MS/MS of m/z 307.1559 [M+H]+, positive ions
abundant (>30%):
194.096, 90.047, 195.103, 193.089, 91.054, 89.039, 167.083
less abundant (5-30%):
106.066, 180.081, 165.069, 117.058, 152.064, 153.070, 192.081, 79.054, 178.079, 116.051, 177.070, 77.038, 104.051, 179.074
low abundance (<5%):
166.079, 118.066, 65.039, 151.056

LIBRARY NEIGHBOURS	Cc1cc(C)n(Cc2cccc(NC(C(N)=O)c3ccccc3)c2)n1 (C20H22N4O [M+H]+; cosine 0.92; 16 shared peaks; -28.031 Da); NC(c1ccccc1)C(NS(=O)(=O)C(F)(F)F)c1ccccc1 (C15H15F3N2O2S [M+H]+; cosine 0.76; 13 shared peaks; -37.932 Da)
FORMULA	C18H18N4O
PRECURSOR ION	C18H19N4O+
FRAGMENTS	194.096 C14H12N+; 193.089 C14H11N+; 91.054 C7H7+; 90.047 C7H6+; 89.039 C7H5+
SMILES	NC(=O)C(Nc1cccc(Cn2cccn2)c1)c1ccccc1
INSTRUMENT	Bruker timsTOF Pro 2
COLLISION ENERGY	60 eV
CCS	170.1
